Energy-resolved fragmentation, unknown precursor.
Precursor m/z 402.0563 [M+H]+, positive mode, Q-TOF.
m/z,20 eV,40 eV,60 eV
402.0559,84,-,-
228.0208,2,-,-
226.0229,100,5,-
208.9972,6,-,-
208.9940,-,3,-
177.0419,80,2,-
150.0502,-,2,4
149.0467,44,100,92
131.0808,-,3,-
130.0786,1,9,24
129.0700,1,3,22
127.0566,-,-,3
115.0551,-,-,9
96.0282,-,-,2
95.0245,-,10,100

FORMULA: C17H16BrN5O2
SMILES: O=C(Cn1ncn2nccc2c1=O)N1CCCC1c1ccccc1Br
NAME: 5-{2-[2-(2-bromophenyl)pyrrolidin-1-yl]-2-oxoethyl}-4H,5H-pyrazolo[1,5-d][1,2,4]triazin-4-one
